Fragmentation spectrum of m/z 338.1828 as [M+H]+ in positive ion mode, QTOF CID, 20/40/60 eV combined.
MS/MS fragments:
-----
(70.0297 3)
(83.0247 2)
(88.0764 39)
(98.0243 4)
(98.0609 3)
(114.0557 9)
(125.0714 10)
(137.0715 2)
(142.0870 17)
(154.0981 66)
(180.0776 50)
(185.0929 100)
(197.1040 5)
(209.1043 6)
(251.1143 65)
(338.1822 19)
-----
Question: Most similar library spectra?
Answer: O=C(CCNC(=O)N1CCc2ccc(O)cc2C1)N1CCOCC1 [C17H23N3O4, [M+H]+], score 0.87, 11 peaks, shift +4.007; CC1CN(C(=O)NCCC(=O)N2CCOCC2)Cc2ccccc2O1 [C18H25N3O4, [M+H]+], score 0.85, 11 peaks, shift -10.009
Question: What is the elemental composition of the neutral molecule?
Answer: C15H23N5O4
Question: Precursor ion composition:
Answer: C15H24N5O4+
Question: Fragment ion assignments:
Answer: 251.1143 C11H15N4O3+; 185.0929 C8H13N2O3+; 180.0776 C8H10N3O2+; 154.0981 C7H12N3O+; 142.0870 C7H12NO2+; 125.0714 C6H9N2O+; 114.0557 C5H8NO2+; 88.0764 C4H10NO+
Question: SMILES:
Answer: C(=O)(CCNC(=O)N1CCC(c2nc(C)no2)C1)N1CCOCC1
